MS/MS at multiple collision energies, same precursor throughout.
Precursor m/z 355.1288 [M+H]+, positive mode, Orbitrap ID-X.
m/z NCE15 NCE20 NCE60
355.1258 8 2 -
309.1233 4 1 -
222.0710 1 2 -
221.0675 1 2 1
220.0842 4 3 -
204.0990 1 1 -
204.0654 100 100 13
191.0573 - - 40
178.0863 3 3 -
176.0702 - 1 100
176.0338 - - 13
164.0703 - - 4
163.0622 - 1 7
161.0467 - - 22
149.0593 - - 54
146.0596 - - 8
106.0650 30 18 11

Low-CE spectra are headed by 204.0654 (C11H10NO3+); high-CE spectra are headed by 176.0702 (C10H10NO2+).
Main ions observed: 204.0654 C11H10NO3+, 191.0573 C10H9NO3+, 176.0702 C10H10NO2+, 176.0338 C9H6NO3+, 161.0467 C9H7NO2+, 106.0650 C7H8N+. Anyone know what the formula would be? C19H18N2O5. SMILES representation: COc1ccc(OC)c2[nH]c(C(=O)NC(C(=O)O)c3ccccc3)cc12.
